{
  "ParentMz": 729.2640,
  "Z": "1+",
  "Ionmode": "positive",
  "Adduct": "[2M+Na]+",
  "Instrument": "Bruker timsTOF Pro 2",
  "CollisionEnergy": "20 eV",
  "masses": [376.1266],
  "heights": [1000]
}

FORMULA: C19H19N3O4
FRAGMENTS: 376.1266 C19H19N3NaO4+
